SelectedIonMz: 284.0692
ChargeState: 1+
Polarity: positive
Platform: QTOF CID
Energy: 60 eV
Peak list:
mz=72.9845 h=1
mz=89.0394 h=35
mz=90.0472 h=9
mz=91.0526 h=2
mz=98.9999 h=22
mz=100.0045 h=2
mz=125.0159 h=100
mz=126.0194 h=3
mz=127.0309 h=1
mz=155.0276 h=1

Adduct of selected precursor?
[M+H]+
List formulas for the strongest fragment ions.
125.0159 C7H6Cl+; 98.9999 C5H4Cl+; 89.0394 C7H5+
Key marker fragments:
125.0159 = chlorobenzyl
Proposed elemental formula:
C13H14ClNO4
Annotation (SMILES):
COc1ccc(Cl)cc1CC(=O)NC1(C(=O)O)CC1
